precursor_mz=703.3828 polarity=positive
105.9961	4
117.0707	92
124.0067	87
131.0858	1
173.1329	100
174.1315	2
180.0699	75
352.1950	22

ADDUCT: [2M+H]+
NEUTRAL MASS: 351.1868
FORMULA: C19H29NO3S
FRAGMENTS: 173.1329 C13H17+; 124.0067 C2H6NO3S+; 117.0707 C9H9+
RDBE: 6
SMILES: CC(C)C1CCc2ccccc2C1NC(=O)CS(=O)(=O)C(C)(C)C
INSTRUMENT: Bruker timsTOF Pro 2
COLLISION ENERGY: 40 eV
CCS: 263.8
